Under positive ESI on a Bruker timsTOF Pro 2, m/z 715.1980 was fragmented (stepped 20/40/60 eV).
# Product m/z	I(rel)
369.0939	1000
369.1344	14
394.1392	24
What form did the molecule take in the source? [2M+Na]+. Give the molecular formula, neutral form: C17H13F3N4O. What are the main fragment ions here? 369.0939 C17H13F3N4NaO+.
